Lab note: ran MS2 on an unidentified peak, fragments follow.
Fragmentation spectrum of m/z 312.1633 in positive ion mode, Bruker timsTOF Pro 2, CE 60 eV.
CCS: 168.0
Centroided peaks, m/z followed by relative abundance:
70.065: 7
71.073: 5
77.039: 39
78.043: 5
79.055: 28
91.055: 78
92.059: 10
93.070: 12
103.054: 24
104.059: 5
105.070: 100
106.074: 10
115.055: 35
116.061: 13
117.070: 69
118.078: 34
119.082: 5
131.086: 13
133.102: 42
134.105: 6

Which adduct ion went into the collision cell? [M+H]+. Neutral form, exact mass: 311.1555. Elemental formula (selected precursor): C16H26NO3S+. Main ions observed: 133.102 C10H13+, 131.086 C10H11+, 118.078 C9H10+, 117.070 C9H9+, 115.055 C9H7+, 79.055 C6H7+, 77.039 C6H5+, 70.065 C4H8N+. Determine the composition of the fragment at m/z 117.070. C9H9+. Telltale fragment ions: 77.039 = phenyl. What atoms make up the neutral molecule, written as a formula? C16H25NO3S. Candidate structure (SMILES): c1(C)c(C)cc(C)c(C)c1S(=O)(=O)N1CC(C)OC(C)C1.
